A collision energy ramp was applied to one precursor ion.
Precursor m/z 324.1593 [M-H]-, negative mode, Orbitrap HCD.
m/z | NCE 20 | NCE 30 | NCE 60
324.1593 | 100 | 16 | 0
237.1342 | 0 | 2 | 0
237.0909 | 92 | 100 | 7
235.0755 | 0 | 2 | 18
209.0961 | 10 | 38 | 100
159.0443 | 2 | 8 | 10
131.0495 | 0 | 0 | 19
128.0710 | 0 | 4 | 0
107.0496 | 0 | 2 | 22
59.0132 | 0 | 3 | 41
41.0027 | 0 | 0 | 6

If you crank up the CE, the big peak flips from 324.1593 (C20H22NO3-) to 209.0961 (C15H13O-).
1. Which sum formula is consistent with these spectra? C20H23NO3
2. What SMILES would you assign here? c1(C)ccc(C(CC(=O)N2CCOCC2)c2ccccc2)c(O)c1
